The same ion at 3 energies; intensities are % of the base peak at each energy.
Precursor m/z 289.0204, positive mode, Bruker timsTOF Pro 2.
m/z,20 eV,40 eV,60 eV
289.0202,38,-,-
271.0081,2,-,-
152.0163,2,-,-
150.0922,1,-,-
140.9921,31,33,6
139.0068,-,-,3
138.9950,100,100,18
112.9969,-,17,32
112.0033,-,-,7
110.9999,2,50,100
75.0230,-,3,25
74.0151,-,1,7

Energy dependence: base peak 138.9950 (C7H4ClO+) at low CE -> 110.9999 (C6H4Cl+) at high CE.
What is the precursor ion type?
[M+H]+
Key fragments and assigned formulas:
138.9950 C7H4ClO+; 110.9999 C6H4Cl+; 75.0230 C6H3+
What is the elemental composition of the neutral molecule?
C14H9ClN2OS
Give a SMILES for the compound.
O=C(Nc1nc2ccccc2s1)c1ccc(Cl)cc1
